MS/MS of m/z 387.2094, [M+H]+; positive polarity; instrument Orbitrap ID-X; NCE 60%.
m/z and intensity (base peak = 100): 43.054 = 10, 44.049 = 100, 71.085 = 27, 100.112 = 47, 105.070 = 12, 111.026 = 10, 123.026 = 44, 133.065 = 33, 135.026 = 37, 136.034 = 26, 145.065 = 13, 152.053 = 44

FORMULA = C22H30N2O2S
GROUPS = amide, secondary amine, benzene ring, thiophene
NAME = RU-SKI 43
SMILES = CCC(C)CNCC(=O)N1CCc2sccc2C1COc1cccc(C)c1
